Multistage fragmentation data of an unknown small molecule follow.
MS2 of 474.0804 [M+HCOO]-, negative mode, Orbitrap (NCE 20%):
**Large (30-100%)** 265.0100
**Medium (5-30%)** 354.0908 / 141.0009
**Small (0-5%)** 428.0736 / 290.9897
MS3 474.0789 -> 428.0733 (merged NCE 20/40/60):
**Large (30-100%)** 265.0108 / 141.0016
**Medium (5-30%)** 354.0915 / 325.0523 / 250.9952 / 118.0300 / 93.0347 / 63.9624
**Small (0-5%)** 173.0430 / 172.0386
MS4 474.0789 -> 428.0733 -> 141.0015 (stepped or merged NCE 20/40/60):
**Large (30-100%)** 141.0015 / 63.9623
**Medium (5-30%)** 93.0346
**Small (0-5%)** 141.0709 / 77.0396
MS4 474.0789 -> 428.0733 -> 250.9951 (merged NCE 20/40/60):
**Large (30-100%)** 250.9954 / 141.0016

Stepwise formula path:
C21H20N3O6S2- -(CH2O2)-> C20H18N3O4S2- -(C14H13N3O2S)-> C6H5O2S-
C21H20N3O6S2- -(CH2O2)-> C20H18N3O4S2- -(C10H11NO2)-> C10H7N2O2S2-
1. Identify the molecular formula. C20H19N3O4S2
2. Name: 2-{[6-(BENZENESULFONYL)PYRIDAZIN-3-YL]SULFANYL}-N-(4-ETHOXYPHENYL)ACETAMIDE
3. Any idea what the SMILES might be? CCOc1ccc(NC(=O)CSc2ccc(S(=O)(=O)c3ccccc3)nn2)cc1
